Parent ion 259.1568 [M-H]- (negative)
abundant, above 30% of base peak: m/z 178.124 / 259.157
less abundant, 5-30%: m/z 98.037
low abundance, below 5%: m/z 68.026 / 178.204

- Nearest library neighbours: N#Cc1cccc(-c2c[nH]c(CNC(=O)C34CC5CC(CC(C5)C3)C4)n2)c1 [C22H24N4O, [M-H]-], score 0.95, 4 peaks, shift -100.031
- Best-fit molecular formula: C14H20N4O
- In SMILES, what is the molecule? O=C(NCc1nnc[nH]1)C12CC3CC(CC(C3)C1)C2
- Which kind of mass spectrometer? Bruker timsTOF Pro 2
- Which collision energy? 40 eV
- CCS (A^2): 171.7
